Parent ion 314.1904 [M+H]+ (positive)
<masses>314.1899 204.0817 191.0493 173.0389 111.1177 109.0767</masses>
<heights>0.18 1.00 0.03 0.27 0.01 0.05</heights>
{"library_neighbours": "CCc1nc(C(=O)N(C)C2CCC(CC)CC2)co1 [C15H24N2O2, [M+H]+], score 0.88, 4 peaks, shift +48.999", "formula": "C15H27N3O2S", "fragments": "109.0767 C6H9N2+", "groups": "sulfonamide; imidazole", "name": "N-(4,4-dimethylcyclohexyl)-1-ethyl-N,2-dimethyl-1H-imidazole-4-sulfonamide", "smiles": "CCn1cc(S(=O)(=O)N(C)C2CCC(C)(C)CC2)nc1C", "instrument": "Bruker timsTOF Pro 2", "collision_energy": "20/40/60 eV combined", "ccs": "181.5"}
